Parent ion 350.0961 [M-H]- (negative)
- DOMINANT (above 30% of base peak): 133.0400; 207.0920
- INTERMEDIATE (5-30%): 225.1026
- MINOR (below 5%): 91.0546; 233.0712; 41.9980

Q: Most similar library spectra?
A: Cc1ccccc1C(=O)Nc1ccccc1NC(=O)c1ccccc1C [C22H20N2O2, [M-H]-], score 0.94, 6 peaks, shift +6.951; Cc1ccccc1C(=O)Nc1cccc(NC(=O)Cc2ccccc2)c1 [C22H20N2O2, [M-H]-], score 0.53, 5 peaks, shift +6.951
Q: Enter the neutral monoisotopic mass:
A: 351.1041
Q: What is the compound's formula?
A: C19H17N3O2S
Q: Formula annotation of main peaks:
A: 225.1026 C14H13N2O-, 207.0920 C14H11N2-, 133.0400 C7H5N2O-
Q: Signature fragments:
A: 41.9980 = cyanate
Q: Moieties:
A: amide, urea, benzene ring, thiophene
Q: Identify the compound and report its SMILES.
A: Cc1ccccc1C(=O)Nc1ccccc1NC(=O)Nc1cccs1
Q: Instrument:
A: Orbitrap ID-X
Q: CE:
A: NCE 60%
